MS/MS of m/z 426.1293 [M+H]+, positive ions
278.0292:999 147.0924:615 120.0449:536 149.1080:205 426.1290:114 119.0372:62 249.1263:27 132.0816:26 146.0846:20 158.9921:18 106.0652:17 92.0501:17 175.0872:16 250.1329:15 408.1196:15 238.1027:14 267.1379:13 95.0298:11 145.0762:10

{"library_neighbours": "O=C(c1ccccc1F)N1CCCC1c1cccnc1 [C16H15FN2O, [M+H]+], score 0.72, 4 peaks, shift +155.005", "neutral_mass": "425.1209", "formula": "C22H20FN3O3S", "smiles": "O=C(c1ccc(NS(=O)(=O)c2ccc(F)cc2)cc1)N1CCCC1c1cccnc1", "instrument": "Bruker timsTOF Pro 2", "collision_energy": "40 eV", "ccs": "192.8"}
